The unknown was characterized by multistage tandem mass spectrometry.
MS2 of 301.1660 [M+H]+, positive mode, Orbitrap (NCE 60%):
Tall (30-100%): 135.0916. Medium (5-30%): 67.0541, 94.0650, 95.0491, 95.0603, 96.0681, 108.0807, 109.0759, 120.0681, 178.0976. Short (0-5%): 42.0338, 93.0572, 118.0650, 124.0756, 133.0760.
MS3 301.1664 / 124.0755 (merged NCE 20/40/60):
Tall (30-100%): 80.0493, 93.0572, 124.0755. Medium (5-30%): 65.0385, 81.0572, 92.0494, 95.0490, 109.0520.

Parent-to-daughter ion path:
C16H21N4O2+, minus C9H11N3O gives C7H10NO+
formula	C16H20N4O2
smiles	COc1cccc(NC(=O)NC2CCCc3nn(C)cc32)c1
